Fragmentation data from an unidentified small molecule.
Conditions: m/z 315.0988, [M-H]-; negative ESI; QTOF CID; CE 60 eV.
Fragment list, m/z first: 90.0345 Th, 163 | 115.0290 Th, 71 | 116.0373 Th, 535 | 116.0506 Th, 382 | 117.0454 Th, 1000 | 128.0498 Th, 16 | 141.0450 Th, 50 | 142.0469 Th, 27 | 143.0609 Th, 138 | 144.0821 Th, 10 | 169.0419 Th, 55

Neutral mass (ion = [M-H]-): 315.0988 + 1.0073 = 316.1061 Da.
Taking C17H12N6O from the 59 candidates at 10 ppm (-3.7 ppm error, RDBE 15).
Going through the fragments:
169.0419 C10H5N2O-, loss of C7H6N4
143.0609 C9H7N2-, loss of C8H4N4O
141.0450 C9H5N2-, loss of C8H6N4O
90.0345 C6H4N-, loss of C11H7N5O
Fragmentation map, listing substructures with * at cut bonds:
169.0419 *C(=O)Nc1cnc2ccccc2c1
143.0609 *Nc1cnc2ccccc2c1
141.0450 *Nc1cnc2ccccc2c1
Output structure O=C(Nc1cnc2ccccc2c1)c1cccc(-n2cnnn2)c1, formula C17H12N6O.
